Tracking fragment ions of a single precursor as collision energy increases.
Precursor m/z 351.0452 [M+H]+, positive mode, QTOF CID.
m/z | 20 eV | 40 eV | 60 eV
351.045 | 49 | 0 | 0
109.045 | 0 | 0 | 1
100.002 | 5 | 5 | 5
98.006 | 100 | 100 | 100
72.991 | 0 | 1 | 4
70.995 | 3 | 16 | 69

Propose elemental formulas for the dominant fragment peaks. 98.006 C4H4NS+
Elemental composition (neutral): C13H13F3N2O2S2
Connectivity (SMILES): Cc1ccc(S(=O)(=O)N(C)Cc2cscn2)cc1C(F)(F)F
What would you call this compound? N,4-dimethyl-N-[(1,3-thiazol-4-yl)methyl]-3-(trifluoromethyl)benzene-1-sulfonamide
